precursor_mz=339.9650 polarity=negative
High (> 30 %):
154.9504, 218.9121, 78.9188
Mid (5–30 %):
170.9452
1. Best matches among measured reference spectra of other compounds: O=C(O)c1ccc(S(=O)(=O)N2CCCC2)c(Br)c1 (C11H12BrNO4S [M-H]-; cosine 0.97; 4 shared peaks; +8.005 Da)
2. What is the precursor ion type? [M-H]-
3. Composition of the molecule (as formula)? C13H12BrNO3S
4. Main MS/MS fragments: 218.9121 C6H4BrO2S-, 154.9504 C6H4Br-, 78.9188 Br-
5. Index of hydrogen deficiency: 8
6. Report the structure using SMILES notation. Cc1ccc(O)c(NS(=O)(=O)c2ccc(Br)cc2)c1
7. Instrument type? Bruker timsTOF Pro 2
8. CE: 40 eV
9. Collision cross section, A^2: 165.4
